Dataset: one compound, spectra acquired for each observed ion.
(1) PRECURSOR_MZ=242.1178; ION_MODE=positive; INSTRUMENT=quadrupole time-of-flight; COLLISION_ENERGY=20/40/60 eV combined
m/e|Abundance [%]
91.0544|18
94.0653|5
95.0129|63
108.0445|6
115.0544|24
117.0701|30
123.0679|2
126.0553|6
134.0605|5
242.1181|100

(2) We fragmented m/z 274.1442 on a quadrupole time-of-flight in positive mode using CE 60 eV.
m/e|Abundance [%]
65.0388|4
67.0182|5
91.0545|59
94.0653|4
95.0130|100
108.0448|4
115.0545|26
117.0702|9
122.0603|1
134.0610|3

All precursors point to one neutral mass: 273.1367 from 242.1178 as [M+H-CH3OH]+; 273.1369 from 274.1442 as [M+H]+.
Formula	C16H19NO3
Fragments	from the [M+H-CH3OH]+ precursor, 117.0701 C9H9+; 115.0544 C9H7+; 108.0445 C6H6NO+; 95.0129 C5H3O2+; 91.0544 C7H7+
Smiles	COCC(Cc1ccccc1)N(C)C(=O)c1ccoc1
